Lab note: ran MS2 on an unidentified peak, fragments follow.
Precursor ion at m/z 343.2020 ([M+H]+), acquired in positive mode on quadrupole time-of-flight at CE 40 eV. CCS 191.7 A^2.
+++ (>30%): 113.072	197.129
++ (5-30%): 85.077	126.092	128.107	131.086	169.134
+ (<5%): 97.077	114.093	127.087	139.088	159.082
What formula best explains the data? C20H26N2O3
Give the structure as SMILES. O=C1C(N2CC=C(c3ccc(O)cc3)CC2)CCN1C1CCOCC1
